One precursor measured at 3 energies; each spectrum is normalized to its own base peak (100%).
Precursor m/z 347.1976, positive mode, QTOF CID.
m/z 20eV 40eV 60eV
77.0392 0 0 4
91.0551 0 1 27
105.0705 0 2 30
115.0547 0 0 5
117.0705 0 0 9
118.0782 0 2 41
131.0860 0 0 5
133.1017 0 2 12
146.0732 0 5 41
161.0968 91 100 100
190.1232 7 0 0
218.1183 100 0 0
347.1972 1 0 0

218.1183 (C13H16NO2+) is most intense at low collision energy but is overtaken by 161.0968 (C11H13O+) at high collision energy.
ADDUCT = [M+H]+
FORMULA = C19H26N2O4
SMILES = CC(C)(C)c1ccc(C(=O)NCC(=O)NC2C(=O)OCC2(C)C)cc1
